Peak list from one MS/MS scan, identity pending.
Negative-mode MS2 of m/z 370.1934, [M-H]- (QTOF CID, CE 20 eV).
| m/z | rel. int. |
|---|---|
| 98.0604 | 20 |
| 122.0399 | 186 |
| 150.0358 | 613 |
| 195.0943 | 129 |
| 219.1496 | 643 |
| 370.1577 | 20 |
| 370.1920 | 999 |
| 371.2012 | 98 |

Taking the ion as [M-H]-, the neutral mass is 370.1934 + 1.0073 = 371.2007 Da.
47 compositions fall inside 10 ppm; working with C21H26FN3O2 (-0.6 ppm; RDBE 10).
Product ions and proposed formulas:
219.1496 C13H19N2O-, loss of C8H6FNO
195.0943 C10H12FN2O-, loss of C11H13NO
150.0358 C8H5FNO-, loss of C13H20N2O
122.0399 C7H5FN-, loss of C14H20N2O2
Annotation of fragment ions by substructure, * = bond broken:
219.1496 *N(C)CC1(O)CCN(Cc2ccccc2)C1
195.0943 *CN(C)C(=O)NCc1cccc(F)c1
150.0358 *C(=O)NCc1cccc(F)c1
122.0399 *NCc1cccc(F)c1
Final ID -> CN(CC1(O)CCN(Cc2ccccc2)C1)C(=O)NCc1cccc(F)c1 | C21H26FN3O2
